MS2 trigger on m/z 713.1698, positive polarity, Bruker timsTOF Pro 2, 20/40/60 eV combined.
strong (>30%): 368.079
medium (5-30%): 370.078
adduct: [2M+Na]+
neutral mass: 345.0896
formula: C15H15N5O3S
